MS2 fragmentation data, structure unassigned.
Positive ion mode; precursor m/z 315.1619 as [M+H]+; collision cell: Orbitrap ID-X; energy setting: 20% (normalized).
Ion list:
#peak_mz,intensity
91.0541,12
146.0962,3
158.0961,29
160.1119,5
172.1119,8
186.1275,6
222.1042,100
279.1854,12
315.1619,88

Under [M+H]+, neutral M equals 315.1619 - 1.0073 = 314.1546 Da.
15 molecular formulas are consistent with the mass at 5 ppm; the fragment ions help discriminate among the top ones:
C9H21ClF2N8 +0.1 ppm, 93%
C19H23ClN2 -1.1 ppm, 100%
C14H20F2N4O2 -2.6 ppm, 93%
C15H24FN2O2P -4.2 ppm, 93%
Taking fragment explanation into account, C19H23ClN2 ranks highest (-1.1 ppm; RDBE 9).
Major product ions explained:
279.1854 C19H23N2+, loss of hydrogen chloride (ClH)
222.1042 C13H17ClN+, loss of C6H7N
172.1119 C12H14N+, loss of C7H10ClN
158.0961 C11H12N+, loss of C8H12ClN
91.0541 C7H7+, loss of C12H17ClN2; benzyl/tropylium
Candidate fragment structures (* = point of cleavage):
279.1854 *C1(CNc2ccccc2)CCN(Cc2ccccc2)CC1
222.1042 *CC1(Cl)CCN(Cc2ccccc2)CC1
172.1119 *C1(*)CCN(Cc2ccccc2)CC1
158.0961 *CCN(CC*)Cc1ccccc1
Final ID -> ClC1(CNc2ccccc2)CCN(Cc2ccccc2)CC1 | C19H23ClN2
